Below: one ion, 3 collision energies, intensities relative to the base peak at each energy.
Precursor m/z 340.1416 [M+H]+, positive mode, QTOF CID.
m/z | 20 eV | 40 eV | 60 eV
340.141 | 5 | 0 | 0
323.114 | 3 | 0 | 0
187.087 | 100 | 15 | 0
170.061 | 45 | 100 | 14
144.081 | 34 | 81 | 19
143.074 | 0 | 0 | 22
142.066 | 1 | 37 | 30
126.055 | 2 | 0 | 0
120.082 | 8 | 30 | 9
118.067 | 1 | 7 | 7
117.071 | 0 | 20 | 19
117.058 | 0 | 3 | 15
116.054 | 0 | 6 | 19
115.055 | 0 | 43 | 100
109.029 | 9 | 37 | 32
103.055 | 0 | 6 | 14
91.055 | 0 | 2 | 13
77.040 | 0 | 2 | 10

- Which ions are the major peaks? 120.082 C8H10N+, 117.058 C8H7N+, 109.029 C6H5O2+, 103.055 C8H7+, 91.055 C7H7+, 77.040 C6H5+
- Write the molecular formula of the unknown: C17H17N5O3
- SMILES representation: Cc1occc1C(=O)NC(C)c1ccc(-n2cc(C(N)=O)nn2)cc1
